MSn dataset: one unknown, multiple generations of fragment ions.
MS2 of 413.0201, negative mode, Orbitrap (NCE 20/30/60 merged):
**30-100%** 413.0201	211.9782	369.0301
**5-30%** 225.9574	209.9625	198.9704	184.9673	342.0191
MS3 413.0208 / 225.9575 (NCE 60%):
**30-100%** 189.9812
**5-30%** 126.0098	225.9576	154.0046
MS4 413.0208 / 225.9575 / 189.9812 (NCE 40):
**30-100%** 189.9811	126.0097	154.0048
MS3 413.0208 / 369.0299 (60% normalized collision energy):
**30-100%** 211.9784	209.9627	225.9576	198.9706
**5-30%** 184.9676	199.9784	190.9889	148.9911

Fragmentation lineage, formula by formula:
C19H11Cl2N4O3-, minus CO2 gives C18H11Cl2N4O-
ADDUCT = [M-H]-
FORMULA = C19H12Cl2N4O3
CLASS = Benzofurans / Benzofuranones
SMILES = c1(C2OC(=O)c3ccccc32)c(C)[nH]n(-c2nc3c(Cl)c(Cl)ccc3[nH]2)c1=O
